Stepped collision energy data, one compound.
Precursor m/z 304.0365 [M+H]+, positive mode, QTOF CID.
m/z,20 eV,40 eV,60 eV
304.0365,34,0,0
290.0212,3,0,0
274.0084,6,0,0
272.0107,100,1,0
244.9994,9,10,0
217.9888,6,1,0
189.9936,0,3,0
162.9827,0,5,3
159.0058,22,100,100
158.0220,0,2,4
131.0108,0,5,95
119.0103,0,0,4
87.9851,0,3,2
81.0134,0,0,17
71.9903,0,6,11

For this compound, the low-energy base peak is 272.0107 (C10H5F3N3OS+) and the high-energy base peak is 159.0058 (C7H2F3O+).
formula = C11H8F3N3O2S
smiles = COCc1nsc(NC(=O)c2cc(F)c(F)cc2F)n1
